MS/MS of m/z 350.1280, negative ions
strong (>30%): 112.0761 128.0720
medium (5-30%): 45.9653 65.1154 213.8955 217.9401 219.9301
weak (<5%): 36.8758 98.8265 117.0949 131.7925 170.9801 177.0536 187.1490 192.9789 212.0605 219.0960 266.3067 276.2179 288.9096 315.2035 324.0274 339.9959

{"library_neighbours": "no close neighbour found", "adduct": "[M-H]-", "candidate_formulas": "C14H25NO7S (+0.3 ppm), C17H22ClN3O3 (+0.9 ppm), C11H24ClF2N3O5 (-5.6 ppm), C14H21F3N3O2P (+8.3 ppm); 65 CHNOPSFCl formulas within 10 ppm", "formula": "C17H22ClN3O3", "fragments": "212.0605 C9H11ClN3O-; 128.0720 C6H10NO2-; 112.0761 C6H10NO-", "smiles": "O=C(Nc1ccc(Cl)cc1)N1CCCC(C(=O)N2CCOCC2)C1", "instrument": "Bruker timsTOF Pro 2", "collision_energy": "60 eV", "ccs": "207.1"}
